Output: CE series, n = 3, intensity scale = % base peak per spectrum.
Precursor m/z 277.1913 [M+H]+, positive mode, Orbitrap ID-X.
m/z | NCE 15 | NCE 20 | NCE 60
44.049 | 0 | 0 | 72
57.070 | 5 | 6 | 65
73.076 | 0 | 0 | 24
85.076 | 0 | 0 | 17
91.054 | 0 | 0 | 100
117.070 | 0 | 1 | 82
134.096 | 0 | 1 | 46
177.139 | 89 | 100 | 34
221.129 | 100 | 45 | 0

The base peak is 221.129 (C12H17N2O2+) when the collision energy is low and 91.054 (C7H7+) when it is high.
formula	C16H24N2O2
smiles	CC(C)(C)OC(=O)N1CCNC(Cc2ccccc2)C1
name	1-BOC-3-BENZYLPIPERAZINE
